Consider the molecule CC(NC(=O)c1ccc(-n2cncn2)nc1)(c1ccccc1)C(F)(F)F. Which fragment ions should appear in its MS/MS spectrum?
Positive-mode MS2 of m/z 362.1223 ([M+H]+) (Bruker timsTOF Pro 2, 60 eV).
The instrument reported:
78.0345 100
91.0298 16
109.0453 92
118.0403 34
119.0482 65
121.0401 62
133.0452 16
145.0514 27
146.0422 48
153.0514 19
163.0618 86
173.0577 32
CCS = 192.9
